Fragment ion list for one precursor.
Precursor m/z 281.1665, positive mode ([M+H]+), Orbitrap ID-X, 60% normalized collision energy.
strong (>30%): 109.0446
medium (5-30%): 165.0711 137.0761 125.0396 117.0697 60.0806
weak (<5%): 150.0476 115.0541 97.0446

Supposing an [M+H]+ ion, M works out to 281.1665 - 1.0073 = 280.1592 Da.
8 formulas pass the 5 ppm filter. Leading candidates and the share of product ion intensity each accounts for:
C16H25O2P 0.0 ppm, 6%
C8H21FN8S -0.6 ppm, 15%
C15H21FN2O2 +1.8 ppm, 100%
C12H22F2N2O3 -2.2 ppm, 7%
C10H22ClFN6 +4.9 ppm, 26%
Highest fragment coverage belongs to C15H21FN2O2, which deviates by +1.8 ppm and has RDBE 6.
Breaking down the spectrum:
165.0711 C10H10FO+, loss of C5H12N2O
137.0761 C9H10F+, loss of C6H12N2O2
125.0396 C7H6FO+, loss of C8H16N2O
117.0697 C9H9+, loss of C6H13FN2O2
115.0541 C9H7+, loss of C6H15FN2O2
109.0446 C7H6F+, loss of C8H16N2O2; fluorobenzyl
60.0806 C3H10N+, loss of C12H12FNO2
Hence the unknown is CC(C)NC(=O)CNC1CCCOc2ccc(F)cc21, corresponding to C15H21FN2O2.
